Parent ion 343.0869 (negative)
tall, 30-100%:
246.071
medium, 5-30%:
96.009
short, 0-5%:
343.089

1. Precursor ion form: [M-H]-
2. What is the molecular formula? C16H16N4O3S
3. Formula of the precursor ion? C16H15N4O3S-
4. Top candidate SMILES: CCN(C(=O)c1cccc(Nc2nccs2)c1)C1CC(=O)NC1=O
5. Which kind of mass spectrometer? Orbitrap ID-X
6. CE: NCE 20
